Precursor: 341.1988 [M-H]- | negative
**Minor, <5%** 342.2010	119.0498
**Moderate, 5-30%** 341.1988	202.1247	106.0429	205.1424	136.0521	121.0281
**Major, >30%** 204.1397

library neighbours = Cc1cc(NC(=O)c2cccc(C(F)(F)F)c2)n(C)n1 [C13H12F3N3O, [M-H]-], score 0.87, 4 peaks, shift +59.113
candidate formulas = C12H26N10S (-0.5 ppm), C19H26N4O2 (+1.5 ppm), C14H27ClN8 (+4.0 ppm), C14H32FN2O4P (-6.7 ppm), C16H27F5N2 (-9.8 ppm); 34 CHNOPSFCl formulas within 10 ppm
formula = C19H26N4O2
smiles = Cc1cc(NC(=O)N2CCC(CCc3ccc(O)cc3)CC2)n(C)n1
instrument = Bruker timsTOF Pro 2
collision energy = 40 eV
ccs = 175.1
